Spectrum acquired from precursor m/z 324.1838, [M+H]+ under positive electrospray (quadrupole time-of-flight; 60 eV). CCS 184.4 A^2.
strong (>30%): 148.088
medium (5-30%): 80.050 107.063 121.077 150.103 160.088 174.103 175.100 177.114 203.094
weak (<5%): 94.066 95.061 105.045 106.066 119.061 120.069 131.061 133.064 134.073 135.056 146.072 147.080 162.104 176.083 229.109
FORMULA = C15H22FN5O2
SMILES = CN1CCN(c2ncc3c(n2)CCN(C(=O)OCCF)C3)CC1
